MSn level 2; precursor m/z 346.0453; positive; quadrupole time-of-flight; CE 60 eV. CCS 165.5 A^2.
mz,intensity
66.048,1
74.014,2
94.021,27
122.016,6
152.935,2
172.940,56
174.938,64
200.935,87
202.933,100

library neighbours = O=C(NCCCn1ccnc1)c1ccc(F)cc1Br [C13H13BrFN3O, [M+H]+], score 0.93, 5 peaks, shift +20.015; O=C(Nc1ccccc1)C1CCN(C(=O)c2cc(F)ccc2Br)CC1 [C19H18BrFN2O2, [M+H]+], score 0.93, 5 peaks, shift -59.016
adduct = [M+H]+
formula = C14H17BrFNO3
precursor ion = C14H18BrFNO3+
fragments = 200.935 C7H3BrFO+, 172.940 C6H3BrF+, 122.016 C7H3FO+, 94.021 C6H3F+
smiles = C1CC1COCC(O)CNC(=O)c1c(F)cccc1Br
